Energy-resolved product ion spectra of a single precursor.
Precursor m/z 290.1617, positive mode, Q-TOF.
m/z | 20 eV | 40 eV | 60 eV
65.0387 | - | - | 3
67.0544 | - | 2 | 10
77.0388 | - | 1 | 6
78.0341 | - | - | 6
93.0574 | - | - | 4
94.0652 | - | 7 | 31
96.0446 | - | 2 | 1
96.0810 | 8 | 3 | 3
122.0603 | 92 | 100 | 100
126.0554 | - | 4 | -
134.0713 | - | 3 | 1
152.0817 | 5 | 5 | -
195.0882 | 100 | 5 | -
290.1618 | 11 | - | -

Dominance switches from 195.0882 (C8H11N4O2+) to 122.0603 (C7H8NO+) across the collision energy range.
Adduct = [M+H]+
Fragments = 195.0882 C8H11N4O2+; 122.0603 C7H8NO+; 94.0652 C6H8N+; 67.0544 C5H7+
Formula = C14H19N5O2
Smiles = Cc1ccc(C(=O)NCC2CCOC2c2ncn[nH]2)n1C
